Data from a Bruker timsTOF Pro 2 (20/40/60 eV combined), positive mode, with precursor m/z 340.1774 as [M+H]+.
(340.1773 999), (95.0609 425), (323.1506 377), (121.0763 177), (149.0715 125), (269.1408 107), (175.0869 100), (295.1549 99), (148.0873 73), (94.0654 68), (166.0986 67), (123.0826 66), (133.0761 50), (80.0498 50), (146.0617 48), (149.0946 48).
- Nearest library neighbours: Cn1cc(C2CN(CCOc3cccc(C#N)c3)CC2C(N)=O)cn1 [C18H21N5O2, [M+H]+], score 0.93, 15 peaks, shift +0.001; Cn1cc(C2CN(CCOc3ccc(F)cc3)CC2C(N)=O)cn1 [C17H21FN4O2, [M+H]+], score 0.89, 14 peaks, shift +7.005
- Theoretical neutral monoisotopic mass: 339.1695
- Formulas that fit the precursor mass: C13H24F3N5S (-1.0 ppm), C18H21N5O2 (+1.8 ppm), C15H25N5O2S (-8.2 ppm); 33 CHNOPSFCl formulas within 10 ppm
- From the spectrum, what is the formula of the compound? C18H21N5O2
- Major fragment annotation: 323.1506 C18H19N4O2+, 295.1549 C17H19N4O+, 269.1408 C15H17N4O+, 175.0869 C10H11N2O+, 149.0715 C8H9N2O+, 148.0873 C8H10N3+, 121.0763 C7H9N2+, 95.0609 C5H7N2+
- Neutral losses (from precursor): H3N (ammonia) to 323.1506, CH3NO (formamide (or NH3 + CO)) to 295.1549
- rdbe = 11
- SMILES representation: Cn1cc(C2CN(CCOc3ccc(C#N)cc3)CC2C(N)=O)cn1
- Which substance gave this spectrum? (3R,4S)-1-[2-(4-cyanophenoxy)ethyl]-4-(1-methyl-1H-pyrazol-4-yl)pyrrolidine-3-carboxamide
